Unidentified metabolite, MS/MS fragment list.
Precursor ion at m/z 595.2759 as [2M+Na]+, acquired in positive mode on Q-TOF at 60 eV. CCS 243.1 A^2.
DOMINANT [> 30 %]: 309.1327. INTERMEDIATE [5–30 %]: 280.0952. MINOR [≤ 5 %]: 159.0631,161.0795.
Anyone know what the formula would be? C15H18N4O2. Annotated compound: N-[(4-cyclopropyl-4H-1,2,4-triazol-3-yl)methyl]-2-ethoxybenzamide. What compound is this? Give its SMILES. CCOc1ccccc1C(=O)NCc1nncn1C1CC1.
